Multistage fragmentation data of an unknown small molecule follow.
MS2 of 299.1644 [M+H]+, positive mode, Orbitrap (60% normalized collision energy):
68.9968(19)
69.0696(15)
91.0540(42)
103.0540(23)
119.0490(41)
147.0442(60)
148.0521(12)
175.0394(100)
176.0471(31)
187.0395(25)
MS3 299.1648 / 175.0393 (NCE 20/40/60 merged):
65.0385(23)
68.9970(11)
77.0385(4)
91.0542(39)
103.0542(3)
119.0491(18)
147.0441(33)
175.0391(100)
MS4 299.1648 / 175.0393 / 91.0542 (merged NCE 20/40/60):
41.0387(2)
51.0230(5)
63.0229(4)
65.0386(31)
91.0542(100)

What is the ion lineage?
C19H23O3+, minus C9H16 gives C10H7O3+
FORMULA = C19H22O3
SMILES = CC(C)=CCCC(C)=CCc1cc2ccc(=O)oc2cc1O
NAME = Ostruthin
